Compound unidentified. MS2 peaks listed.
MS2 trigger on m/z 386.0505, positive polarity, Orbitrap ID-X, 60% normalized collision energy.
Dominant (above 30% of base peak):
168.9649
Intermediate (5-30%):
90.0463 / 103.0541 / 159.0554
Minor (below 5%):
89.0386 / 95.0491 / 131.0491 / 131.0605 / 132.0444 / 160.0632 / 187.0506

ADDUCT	[M+H]+
FORMULA	C18H16BrN3O2
SMILES	c1ccc2c(=O)[nH]nc(CC(=O)N(C)Cc3ccccc3Br)c2c1
